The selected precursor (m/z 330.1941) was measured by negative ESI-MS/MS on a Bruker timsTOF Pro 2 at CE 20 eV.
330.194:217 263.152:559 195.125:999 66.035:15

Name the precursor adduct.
[M-H]-
neutral_monoisotopic_mass:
331.2008
Provide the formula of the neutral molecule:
C17H25N5O2
Unsaturation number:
8
Identify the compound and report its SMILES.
CC(C)c1n[nH]c(C2CN(C(=O)CC(C)n3cccc3)CCO2)n1
